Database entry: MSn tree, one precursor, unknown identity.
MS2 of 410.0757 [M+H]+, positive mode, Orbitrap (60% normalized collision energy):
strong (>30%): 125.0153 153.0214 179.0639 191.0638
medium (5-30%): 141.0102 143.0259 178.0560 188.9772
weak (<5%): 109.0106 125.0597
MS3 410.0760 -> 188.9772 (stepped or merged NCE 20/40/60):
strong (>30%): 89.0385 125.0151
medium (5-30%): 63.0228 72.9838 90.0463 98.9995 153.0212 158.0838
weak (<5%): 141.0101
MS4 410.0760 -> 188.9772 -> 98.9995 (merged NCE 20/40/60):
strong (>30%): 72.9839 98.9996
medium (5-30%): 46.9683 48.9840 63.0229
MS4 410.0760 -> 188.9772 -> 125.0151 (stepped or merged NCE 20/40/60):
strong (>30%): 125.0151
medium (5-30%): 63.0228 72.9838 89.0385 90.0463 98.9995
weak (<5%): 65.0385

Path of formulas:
C18H21ClN3O2S2+ -(C11H15N3S)-> C7H6ClO2S+ -(O2S)-> C7H6Cl+
Which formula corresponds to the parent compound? C18H20ClN3O2S2. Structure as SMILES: Cc1nn(CCNS(=O)(=O)c2cccc(Cl)c2C)c(C)c1-c1ccsc1.
